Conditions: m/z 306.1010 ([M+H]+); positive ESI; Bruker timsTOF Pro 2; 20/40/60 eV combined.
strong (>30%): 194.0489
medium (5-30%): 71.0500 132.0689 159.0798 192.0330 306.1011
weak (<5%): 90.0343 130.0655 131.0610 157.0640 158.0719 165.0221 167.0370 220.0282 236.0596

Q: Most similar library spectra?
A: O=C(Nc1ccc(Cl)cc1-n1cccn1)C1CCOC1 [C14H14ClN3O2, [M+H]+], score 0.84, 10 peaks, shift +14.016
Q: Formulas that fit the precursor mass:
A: C15H16ClN3O2 (+2.0 ppm), C13H21ClNO3P (-3.4 ppm), C9H18ClF2N3O4 (-5.5 ppm), C8H13ClFN9O (+7.1 ppm), C16H19NOS2 (+9.6 ppm); 50 CHNOPSFCl formulas within 10 ppm
Q: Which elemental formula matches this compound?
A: C15H16ClN3O2
Q: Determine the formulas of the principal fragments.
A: 194.0489 C9H9ClN3+; 192.0330 C9H7ClN3+; 71.0500 C4H7O+
Q: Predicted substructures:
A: amide, benzene ring, pyrazole, aryl chloride
Q: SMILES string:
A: O=C(CC1CCCO1)Nc1ccc(Cl)cc1-n1cccn1
